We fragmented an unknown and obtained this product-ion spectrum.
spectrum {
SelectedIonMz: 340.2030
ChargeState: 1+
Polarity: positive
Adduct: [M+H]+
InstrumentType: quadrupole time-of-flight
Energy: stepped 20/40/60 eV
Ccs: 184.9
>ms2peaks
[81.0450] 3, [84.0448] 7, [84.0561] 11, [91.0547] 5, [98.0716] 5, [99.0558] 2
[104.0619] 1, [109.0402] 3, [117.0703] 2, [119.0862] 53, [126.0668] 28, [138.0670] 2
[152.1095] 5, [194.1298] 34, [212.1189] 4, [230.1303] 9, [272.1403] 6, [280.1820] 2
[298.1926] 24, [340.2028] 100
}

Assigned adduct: [M+H]+. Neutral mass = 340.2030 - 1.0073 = 339.1957 Da.
How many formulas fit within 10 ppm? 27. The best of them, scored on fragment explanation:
C13H25N9S +1.1 ppm, 97%
C20H25N3O2 +3.1 ppm, 100%
C15H26ClN7 +5.6 ppm, 95%
C13H22FN9O +7.6 ppm, 98%
Fragment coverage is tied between C20H25N3O2 and C13H22FN9O; the assignment is C20H25N3O2 (+3.1 ppm, RDBE 10).
MS2 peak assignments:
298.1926 C18H24N3O+, loss of C2H2O
272.1403 C15H18N3O2+, loss of C5H8
230.1303 C13H16N3O+, loss of C7H10O
194.1298 C10H16N3O+, loss of C10H10O
126.0668 C5H8N3O+, loss of C15H18O
119.0862 C9H11+, loss of C11H15N3O2
84.0448 C4H6NO+, loss of C16H20N2O
What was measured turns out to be Cc1ccc(C)c(Cc2nc(C3CC(=O)N(CC4CCC4)C3)no2)c1, i.e. C20H25N3O2.
